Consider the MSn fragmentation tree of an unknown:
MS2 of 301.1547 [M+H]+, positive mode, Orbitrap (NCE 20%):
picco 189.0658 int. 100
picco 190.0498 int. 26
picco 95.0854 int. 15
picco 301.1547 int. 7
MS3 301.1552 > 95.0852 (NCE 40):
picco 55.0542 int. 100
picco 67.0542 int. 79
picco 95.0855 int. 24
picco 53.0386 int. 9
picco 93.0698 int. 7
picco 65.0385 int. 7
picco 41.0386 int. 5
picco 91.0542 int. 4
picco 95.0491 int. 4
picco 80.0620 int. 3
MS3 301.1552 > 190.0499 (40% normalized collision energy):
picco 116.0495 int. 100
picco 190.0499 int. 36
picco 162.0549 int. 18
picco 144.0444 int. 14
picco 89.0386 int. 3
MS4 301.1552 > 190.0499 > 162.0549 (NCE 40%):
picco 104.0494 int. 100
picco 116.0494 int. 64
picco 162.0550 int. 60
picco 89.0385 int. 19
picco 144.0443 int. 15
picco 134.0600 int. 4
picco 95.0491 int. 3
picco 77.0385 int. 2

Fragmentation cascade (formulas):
C17H21N2O3+ -(C10H10N2O3)-> C7H11+
C17H21N2O3+ -(C7H13N)-> C10H8NO3+ -(CO)-> C9H8NO2+
1. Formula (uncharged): C17H20N2O3
2. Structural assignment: O=C(NC1CCC(CO)CC1)c1coc(-c2ccccc2)n1
